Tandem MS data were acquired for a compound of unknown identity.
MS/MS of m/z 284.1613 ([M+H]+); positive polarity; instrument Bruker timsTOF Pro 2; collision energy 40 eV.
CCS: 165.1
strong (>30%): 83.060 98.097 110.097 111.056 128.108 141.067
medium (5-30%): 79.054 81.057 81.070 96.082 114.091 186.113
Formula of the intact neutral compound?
C13H21N3O4
Detected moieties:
amide, alcohol, piperidine
Which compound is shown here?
rac-2-[(3-ethyl-1,2,4-oxadiazol-5-yl)methoxy]-1-[(2R,5R)-5-hydroxy-2-methylpiperidin-1-yl]ethan-1-one
Compound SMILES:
CCc1noc(COCC(=O)N2CC(O)CCC2C)n1
